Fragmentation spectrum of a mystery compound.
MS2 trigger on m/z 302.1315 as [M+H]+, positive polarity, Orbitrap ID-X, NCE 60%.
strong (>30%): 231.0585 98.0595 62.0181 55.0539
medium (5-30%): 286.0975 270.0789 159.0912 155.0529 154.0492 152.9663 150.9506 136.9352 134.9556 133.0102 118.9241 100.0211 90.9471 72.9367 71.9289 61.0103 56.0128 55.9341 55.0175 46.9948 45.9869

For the [M+H]+ case the neutral comes to 302.1315 - 1.0073 = 301.1242 Da.
Candidates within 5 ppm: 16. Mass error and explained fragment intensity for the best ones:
C8H23N5O3S2 0.0 ppm, 53%
C11H19F4N3S +2.1 ppm, 53%
C16H19N3OS -2.2 ppm, 75%
C9H16FN9S +2.9 ppm, 62%
C8H21ClFN7S -3.1 ppm, 60%
Result: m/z 55.0175 explained (C3H3O+, C16H19N3OS); not explained (C9H16FN9S).
Top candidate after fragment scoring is C16H19N3OS at -2.2 ppm with RDBE 9.
Given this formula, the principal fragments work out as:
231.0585 C12H11N2OS+, loss of pyrrolidine (C4H9N)
98.0595 C5H8NO+, loss of C11H12N2S
56.0128 C2H2NO+, loss of C14H18N2S
55.0539 C4H7+, loss of C12H13N3OS
55.0175 C3H3O+, loss of C13H17N3S
Substructures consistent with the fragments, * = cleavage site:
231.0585 *C(=O)c1sc(N(C)C)nc1-c1ccccc1
98.0595 *C(=O)N1CCCC1
55.0539 *CCCC*
Spectrum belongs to N,N-dimethyl-4-phenyl-5-(1-pyrrolidinylcarbonyl)-1,3-thiazol-2-amine (C16H19N3OS); structure given as c1(N(C)C)nc(-c2ccccc2)c(C(=O)N2CCCC2)s1.
